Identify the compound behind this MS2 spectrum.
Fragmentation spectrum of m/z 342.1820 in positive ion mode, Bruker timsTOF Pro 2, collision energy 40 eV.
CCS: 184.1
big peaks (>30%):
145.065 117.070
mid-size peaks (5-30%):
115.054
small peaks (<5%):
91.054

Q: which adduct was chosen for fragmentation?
[M+H]+
Mass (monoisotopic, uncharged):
341.1739
Formula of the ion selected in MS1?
C19H24N3O3+
Main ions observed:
145.065 C10H9O+, 117.070 C9H9+, 115.054 C9H7+, 91.054 C7H7+
What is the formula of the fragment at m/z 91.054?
C7H7+
How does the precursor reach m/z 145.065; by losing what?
C9H15N3O2
Class-specific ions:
91.054 = benzyl/tropylium
Give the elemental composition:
C19H23N3O3
What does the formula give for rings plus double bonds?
10
Moieties:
amide; benzene ring
Deduced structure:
Cc1noc(C(NC(=O)c2cccc3c2CCC3)C2CCOCC2)n1
